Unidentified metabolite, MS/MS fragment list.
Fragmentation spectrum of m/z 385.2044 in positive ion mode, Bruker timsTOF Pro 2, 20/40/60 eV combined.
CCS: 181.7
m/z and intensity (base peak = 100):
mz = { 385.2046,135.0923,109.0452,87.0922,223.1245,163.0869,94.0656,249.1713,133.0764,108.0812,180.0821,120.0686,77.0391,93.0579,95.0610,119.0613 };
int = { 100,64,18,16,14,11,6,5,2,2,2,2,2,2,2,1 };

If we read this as [M+H]+, the neutral should be 385.2044 - 1.0073 = 384.1971 Da.
formula_candidates=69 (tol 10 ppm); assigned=C21H25FN4O2; error=+2.5 ppm; rdbe=11
Main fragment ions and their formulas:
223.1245 C12H16FN2O+, loss of C9H10N2O
163.0869 C9H11N2O+, loss of C12H15FN2O
109.0452 C7H6F+, loss of C14H20N4O2; fluorobenzyl
94.0656 C6H8N+, loss of C15H18FN3O2
87.0922 C4H11N2+, loss of C17H15FN2O2
Annotation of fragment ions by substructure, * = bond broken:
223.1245 *N1CCN(C(=O)Cc2ccccc2F)CC1
163.0869 *C(=O)C1CCc2cnn(C)c2C1
109.0452 *Cc1ccccc1F
87.0922 *N1CCN(*)CC1
So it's C(=O)(Cc1ccccc1F)N1CCN(C(=O)C2CCc3cnn(C)c3C2)CC1, which fits C21H25FN4O2.
